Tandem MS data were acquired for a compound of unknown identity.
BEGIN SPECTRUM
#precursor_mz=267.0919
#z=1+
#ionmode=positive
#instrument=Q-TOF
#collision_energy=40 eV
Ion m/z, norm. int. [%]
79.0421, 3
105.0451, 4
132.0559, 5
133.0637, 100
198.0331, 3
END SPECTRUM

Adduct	[M+H]+
Formula	C11H14N4O2S
Smiles	Cn1ncc2cc(S(=O)(=O)NC3(C)CC3)cnc21
